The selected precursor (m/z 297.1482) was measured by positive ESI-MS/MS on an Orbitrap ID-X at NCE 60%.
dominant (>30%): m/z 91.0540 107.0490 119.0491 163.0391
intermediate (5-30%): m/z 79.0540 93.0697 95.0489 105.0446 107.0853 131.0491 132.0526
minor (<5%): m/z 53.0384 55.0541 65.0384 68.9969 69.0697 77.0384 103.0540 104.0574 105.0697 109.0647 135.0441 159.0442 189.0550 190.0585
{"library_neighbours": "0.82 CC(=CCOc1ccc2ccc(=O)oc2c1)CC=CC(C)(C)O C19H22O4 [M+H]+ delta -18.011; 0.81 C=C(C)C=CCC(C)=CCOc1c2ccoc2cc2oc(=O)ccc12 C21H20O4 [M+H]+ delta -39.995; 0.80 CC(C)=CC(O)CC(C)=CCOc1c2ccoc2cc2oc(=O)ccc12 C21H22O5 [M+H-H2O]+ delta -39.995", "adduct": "[M+H-H2O]+", "neutral_mass": "314.1518", "candidate_formulas": "C9H20F2N6O4 (+0.3 ppm), C19H22O4 (-1.0 ppm), C11H26N2O6S (+1.1 ppm), C9H24Cl2N8 (+4.4 ppm); 20 CHNOPSFCl formulas within 5 ppm", "formula": "C19H22O4", "fragments": "163.0391 C9H7O3+; 131.0491 C9H7O+; 119.0491 C8H7O+; 95.0489 C6H7O+; 93.0697 C7H9+", "smiles": "CC(C)=CC(O)CC(C)=CCOc1ccc2ccc(=O)oc2c1", "name": "Anisocoumarin h", "reported_from": "Zanthoxylum schinifolium, Baccharis darwinii, Zanthoxylum rhoifolium, Clausena excavata, among others"}
